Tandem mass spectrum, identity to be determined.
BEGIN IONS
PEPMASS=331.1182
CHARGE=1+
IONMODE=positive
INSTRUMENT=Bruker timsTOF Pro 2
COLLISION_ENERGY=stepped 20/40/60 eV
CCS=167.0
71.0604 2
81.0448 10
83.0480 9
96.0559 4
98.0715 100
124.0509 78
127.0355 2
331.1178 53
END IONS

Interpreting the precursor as [M+H]+ gives M = 331.1182 - 1.0073, i.e. 330.1109 Da.
Elemental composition C14H14F4N4O (+1.7 ppm, RDBE 8), picked from 70 formulas within 10 ppm.
Breaking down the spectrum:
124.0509 C5H6N3O+, loss of C9H9F4N
98.0715 C4H8N3+, loss of C10H7F4NO
96.0559 C4H6N3+, loss of C10H9F4NO
81.0448 C4H5N2+, loss of C10H10F4N2O
Identification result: 3-(1-methyl-1H-pyrazol-5-yl)-1-[1,1,1-trifluoro-2-(4-fluorophenyl)propan-2-yl]urea (C14H14F4N4O) with SMILES Cn1nccc1NC(=O)NC(C)(c1ccc(F)cc1)C(F)(F)F.
